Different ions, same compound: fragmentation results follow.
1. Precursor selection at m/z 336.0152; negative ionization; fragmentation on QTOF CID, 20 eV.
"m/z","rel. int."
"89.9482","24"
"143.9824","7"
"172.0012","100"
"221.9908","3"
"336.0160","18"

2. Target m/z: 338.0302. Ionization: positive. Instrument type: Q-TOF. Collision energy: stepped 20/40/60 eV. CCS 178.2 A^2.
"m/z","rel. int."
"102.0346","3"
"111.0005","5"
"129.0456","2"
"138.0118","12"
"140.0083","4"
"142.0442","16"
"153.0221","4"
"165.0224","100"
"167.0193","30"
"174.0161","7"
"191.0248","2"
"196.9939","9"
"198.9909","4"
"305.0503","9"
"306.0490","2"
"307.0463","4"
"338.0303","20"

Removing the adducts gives 337.0225 from 336.0152 as [M-H]-, 337.0229 from 338.0302 as [M+H]+.
FORMULA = C13H12ClN5S2
FRAGMENTS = from the [M-H]- precursor, 172.0012 C5H6N3S2-, 143.9824 C4H4N2S2-
SMILES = Clc1ccc2[nH]c(CSc3nnc(NC4CC4)s3)nc2c1
NAME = 5-{[(5-chloro-1H-1,3-benzodiazol-2-yl)methyl]sulfanyl}-N-cyclopropyl-1,3,4-thiadiazol-2-amine
